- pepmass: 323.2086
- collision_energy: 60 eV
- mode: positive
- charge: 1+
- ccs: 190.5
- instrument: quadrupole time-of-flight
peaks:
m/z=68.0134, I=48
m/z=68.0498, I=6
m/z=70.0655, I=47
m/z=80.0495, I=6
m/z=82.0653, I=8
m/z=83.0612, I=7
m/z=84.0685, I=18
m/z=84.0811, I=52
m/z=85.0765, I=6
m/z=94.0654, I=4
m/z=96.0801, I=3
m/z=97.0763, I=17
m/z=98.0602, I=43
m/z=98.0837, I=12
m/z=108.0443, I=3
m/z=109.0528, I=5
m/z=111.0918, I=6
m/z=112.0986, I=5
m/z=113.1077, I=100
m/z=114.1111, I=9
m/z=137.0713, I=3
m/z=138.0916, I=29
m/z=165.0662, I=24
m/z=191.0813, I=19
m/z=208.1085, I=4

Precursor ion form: [M+H]+. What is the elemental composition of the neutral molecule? C16H26N4O3. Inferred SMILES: o1nc(C(CC)CC)cc1C(=O)N1CCN(C(C)C(N)=O)CC1.
